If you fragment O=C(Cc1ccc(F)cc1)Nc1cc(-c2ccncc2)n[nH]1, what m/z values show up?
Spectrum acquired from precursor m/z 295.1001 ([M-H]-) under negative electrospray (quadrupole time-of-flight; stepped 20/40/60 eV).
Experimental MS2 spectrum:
large (> 30 %): 159.068; 185.047; 295.101 | medium (5–30 %): 135.025
